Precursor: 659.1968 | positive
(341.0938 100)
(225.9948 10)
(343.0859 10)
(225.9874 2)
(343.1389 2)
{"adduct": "[2M+Na]+", "formula": "C16H18N2O3S", "instrument": "Bruker timsTOF Pro 2", "collision_energy": "stepped 20/40/60 eV", "ccs": "249.8"}
